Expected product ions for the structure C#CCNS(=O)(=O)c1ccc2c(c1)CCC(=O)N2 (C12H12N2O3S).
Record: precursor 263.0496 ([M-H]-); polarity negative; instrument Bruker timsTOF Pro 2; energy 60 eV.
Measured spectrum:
116.050 (3) 132.046 (2) 144.046 (45) 145.054 (100) 146.062 (6) 161.047 (4)
161.051 (9)
Collision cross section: 159.6
